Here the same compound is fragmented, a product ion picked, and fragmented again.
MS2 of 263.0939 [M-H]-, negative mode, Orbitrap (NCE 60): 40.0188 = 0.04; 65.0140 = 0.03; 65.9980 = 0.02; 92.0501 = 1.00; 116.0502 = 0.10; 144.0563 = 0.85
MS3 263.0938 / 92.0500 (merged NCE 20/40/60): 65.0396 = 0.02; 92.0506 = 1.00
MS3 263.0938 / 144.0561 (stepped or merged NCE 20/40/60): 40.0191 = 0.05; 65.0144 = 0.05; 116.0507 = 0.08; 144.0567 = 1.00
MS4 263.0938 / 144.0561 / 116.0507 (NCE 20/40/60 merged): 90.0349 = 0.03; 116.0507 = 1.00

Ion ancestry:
C15H11N4O-, minus C9H5N3O gives C6H6N-
C15H11N4O-, minus C7H5NO gives C8H6N3-, minus N2 gives C8H6N-
FORMULA	C15H12N4O
SMILES	O=C(Nc1ccccc1)c1cn[nH]c1-c1ccccn1
